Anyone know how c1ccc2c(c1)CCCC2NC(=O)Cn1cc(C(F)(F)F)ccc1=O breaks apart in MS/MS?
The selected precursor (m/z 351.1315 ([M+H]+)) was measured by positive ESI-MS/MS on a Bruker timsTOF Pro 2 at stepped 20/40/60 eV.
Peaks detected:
221.054 / 0.050 = C8H8F3N2O2+
204.027 / 0.247 = C8H5F3NO2+
176.036 / 0.042
176.032 / 0.112 = C7H5F3NO+
149.069 / 0.039 = C8H9N2O+
131.086 / 1.000
116.063 / 0.051 = C9H8+
91.055 / 0.159
CCS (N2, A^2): 250.8
